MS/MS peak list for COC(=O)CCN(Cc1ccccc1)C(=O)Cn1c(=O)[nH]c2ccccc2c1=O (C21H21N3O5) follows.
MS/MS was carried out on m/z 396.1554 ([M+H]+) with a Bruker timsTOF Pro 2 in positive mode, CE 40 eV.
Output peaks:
* 203.0457: 5% "C10H7N2O3+"
* 194.1189: 9% "C11H16NO2+"
* 175.0510: 63% "C9H7N2O2+"
* 146.0244: 40% "C8H4NO2+"
* 120.0813: 4% "C8H10N+"
* 91.0555: 100% "C7H7+"
